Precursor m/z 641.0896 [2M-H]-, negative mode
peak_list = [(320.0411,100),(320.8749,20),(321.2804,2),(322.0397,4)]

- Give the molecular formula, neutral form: C12H13F2NO5S
- Instrument: Bruker timsTOF Pro 2
- CE: 20 eV
- Collision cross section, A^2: 229.5
